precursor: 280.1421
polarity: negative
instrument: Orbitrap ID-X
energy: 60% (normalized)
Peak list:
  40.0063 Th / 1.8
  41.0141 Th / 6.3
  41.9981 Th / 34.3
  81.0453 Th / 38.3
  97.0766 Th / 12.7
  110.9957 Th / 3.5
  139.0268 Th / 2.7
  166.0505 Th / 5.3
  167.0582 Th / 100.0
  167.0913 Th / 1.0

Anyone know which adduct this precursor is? [M-H]-. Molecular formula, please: C12H19N5O3. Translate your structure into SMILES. CC(C)(C)n1nnc(C(=O)N2CCCCC2C(=O)O)n1.
